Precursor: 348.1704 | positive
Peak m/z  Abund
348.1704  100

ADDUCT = [M+H]+
CANDIDATE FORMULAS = C21H21N3O2 (-0.7 ppm), C13H25N5O4S (+1.1 ppm), C13H23ClFN7O (-1.6 ppm), C16H21F4N3O (+3.0 ppm); 23 CHNOPSFCl formulas within 5 ppm
FORMULA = C21H21N3O2
INSTRUMENT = Orbitrap ID-X
COLLISION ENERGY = NCE 20%
